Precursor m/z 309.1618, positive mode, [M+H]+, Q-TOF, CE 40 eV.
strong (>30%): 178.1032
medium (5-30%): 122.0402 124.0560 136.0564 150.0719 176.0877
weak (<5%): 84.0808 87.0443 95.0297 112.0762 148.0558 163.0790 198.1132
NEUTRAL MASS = 308.1536
CANDIDATE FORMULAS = C16H21FN2O3 (+2.9 ppm), C14H18F2N6 (-5.1 ppm), C11H22ClFN6O (+5.7 ppm), C13H22F6O (-9.6 ppm), C14H29O3PS (-9.7 ppm); 28 CHNOPSFCl formulas within 10 ppm
FORMULA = C16H21FN2O3
SMILES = O=C(NC1CCCN(c2cccc(F)c2)C1)C1COCCO1
NAME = N-[1-(3-fluorophenyl)piperidin-3-yl]-1,4-dioxane-2-carboxamide
